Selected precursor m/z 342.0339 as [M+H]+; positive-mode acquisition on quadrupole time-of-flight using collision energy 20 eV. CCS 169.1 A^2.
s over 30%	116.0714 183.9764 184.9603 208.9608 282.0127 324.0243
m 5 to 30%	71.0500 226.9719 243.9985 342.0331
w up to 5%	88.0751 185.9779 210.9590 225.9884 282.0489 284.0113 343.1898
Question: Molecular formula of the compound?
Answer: C14H16BrNO4
Question: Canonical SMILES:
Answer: O=C(O)CC(NC(=O)C1CCCO1)c1cccc(Br)c1
